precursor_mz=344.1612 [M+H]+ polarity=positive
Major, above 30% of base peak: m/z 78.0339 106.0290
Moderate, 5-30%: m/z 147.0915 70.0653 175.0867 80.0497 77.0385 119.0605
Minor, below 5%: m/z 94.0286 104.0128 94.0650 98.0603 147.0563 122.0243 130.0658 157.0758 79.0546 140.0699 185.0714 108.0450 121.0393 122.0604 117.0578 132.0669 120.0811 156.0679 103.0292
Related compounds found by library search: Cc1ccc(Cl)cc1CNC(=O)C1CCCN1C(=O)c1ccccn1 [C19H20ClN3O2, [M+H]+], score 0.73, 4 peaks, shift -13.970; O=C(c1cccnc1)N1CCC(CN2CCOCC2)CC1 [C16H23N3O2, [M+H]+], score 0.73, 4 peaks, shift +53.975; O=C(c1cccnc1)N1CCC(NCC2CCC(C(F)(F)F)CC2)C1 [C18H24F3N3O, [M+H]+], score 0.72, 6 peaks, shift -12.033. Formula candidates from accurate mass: C13H24F3N3O2S (-0.6 ppm), C18H21N3O4 (+2.1 ppm), C14H28F2NO2PS (-2.1 ppm), C18H24ClF2NO (+7.2 ppm), C23H21NO2 (-9.6 ppm); 51 CHNOPSFCl formulas within 10 ppm. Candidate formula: C18H21N3O4. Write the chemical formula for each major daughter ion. 175.0867 C10H11N2O+, 147.0915 C9H11N2+, 119.0605 C7H7N2+, 106.0290 C6H4NO+, 80.0497 C5H6N+, 78.0339 C5H4N+, 77.0385 C6H5+, 70.0653 C4H8N+. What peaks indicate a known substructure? 70.0653 = pyrrolinium (proline/pyrrolidine immonium). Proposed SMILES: C1CCCN1C(=O)c1cccc(C(=O)N2CCC3C(C2)C3C(=O)O)n1. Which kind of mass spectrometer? Bruker timsTOF Pro 2. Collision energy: 60 eV. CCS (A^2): 180.9.
